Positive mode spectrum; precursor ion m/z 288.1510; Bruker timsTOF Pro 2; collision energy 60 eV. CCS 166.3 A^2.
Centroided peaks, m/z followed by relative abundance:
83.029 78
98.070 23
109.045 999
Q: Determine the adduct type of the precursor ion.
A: [M+H]+
Q: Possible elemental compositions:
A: C16H18FN3O (+1.2 ppm), C15H23ClFNO (-5.2 ppm), C10H20F3N3O3 (-6.8 ppm); 17 CHNOPSFCl formulas within 10 ppm
Q: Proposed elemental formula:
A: C16H18FN3O
Q: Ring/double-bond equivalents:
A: 9
Q: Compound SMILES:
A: Cn1ccc(NC(=O)C2(c3ccccc3F)CCCC2)n1
Q: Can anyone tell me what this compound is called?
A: 1-(2-fluorophenyl)-N-(1-methyl-1H-pyrazol-3-yl)cyclopentane-1-carboxamide
